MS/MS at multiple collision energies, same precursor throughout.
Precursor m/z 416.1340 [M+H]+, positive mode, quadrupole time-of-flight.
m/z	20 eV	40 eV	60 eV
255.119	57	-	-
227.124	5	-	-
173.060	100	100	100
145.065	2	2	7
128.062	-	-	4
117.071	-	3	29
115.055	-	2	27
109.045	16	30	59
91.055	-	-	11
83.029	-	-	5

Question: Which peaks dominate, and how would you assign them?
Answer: 115.055 C9H7+; 109.045 C7H6F+; 91.055 C7H7+
Question: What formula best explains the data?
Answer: C22H22FNO4S
Question: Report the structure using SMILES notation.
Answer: Cc1ccc2oc(C(=O)N(Cc3cccc(F)c3)C3CCS(=O)(=O)C3)c(C)c2c1
Question: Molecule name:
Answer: N-(1,1-dioxo-1lambda6-thiolan-3-yl)-N-[(3-fluorophenyl)methyl]-3,5-dimethyl-1-benzofuran-2-carboxamide
